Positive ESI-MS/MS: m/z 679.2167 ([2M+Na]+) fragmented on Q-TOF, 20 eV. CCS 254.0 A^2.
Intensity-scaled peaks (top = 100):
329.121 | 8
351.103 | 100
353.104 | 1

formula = C17H14F2N4O
fragments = 351.103 C17H14F2N4NaO+
